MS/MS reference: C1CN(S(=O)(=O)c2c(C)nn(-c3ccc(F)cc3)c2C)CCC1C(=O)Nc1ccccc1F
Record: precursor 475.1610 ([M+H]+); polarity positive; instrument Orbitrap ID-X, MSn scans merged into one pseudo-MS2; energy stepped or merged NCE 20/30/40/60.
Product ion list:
75.023:13 82.065:17 110.040:4 113.040:10 123.035:21 124.056:13 135.048:3 136.056:90 146.053:3 162.071:5 189.082:19 191.098:19 203.029:3 253.044:100 257.076:4 282.071:6 285.071:16 336.118:55 364.113:55 475.161:18
